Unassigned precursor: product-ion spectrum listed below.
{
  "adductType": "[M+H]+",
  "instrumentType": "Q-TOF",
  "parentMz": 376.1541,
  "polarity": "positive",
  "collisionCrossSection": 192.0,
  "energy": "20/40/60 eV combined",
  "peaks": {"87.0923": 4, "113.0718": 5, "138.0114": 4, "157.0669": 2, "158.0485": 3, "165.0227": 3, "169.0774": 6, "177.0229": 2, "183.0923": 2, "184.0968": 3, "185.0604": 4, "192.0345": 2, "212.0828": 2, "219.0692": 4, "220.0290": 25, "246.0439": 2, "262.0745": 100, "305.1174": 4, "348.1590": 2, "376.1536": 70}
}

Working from [M+H]+: M = 376.1541 - 1.0073 = 375.1468 Da.
Taking C18H22ClN5O2 from the 89 candidates at 10 ppm (+1.7 ppm error, RDBE 10).
Explaining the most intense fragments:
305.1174 C15H18ClN4O+, loss of C3H5NO
262.0745 C13H13ClN3O+, loss of C5H10N2O
220.0290 C10H7ClN3O+, loss of C8H16N2O
219.0692 C12H12ClN2+, loss of C6H11N3O2
113.0718 C5H9N2O+, loss of C13H14ClN3O
87.0923 C4H11N2+, loss of C14H12ClN3O2
Structural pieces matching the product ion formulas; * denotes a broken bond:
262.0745 *C(=O)Nc1cnn(-c2ccccc2Cl)c1C(C)C
220.0290 *C(=O)Nc1cnn(-c2ccccc2Cl)c1*
219.0692 *c1cnn(-c2ccccc2Cl)c1C(C)C
113.0718 *N1CCNC(=O)C1C
Result: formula C18H22ClN5O2, SMILES CC(C)c1c(NC(=O)N2CCNC(=O)C2C)cnn1-c1ccccc1Cl
